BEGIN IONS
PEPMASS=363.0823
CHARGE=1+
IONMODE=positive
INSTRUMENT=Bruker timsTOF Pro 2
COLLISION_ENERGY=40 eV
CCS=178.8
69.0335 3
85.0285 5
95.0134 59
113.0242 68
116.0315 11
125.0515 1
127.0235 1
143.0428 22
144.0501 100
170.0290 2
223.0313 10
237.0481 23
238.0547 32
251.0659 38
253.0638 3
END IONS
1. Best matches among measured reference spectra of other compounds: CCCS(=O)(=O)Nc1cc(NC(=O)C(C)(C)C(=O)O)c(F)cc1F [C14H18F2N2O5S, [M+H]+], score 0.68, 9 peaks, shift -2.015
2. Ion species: [M+H]+
3. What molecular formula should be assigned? C14H16F2N2O5S
4. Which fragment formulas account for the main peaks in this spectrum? 251.0659 C9H13F2N2O2S+; 223.0313 C10H5F2N2O2+; 143.0428 C6H5F2N2+; 85.0285 C4H5O2+; 69.0335 C4H5O+
5. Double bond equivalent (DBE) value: 7
6. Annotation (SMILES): CCCS(=O)(=O)Nc1cc(NC(=O)C2(C(=O)O)CC2)c(F)cc1F
